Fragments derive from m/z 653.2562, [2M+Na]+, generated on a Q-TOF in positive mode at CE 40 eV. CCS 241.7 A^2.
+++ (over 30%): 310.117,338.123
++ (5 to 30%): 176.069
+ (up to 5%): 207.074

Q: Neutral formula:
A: C15H17N5O3
Q: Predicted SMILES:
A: CC(C(=O)N1CCC(C(=O)O)C1)n1nnc(-c2ccccc2)n1
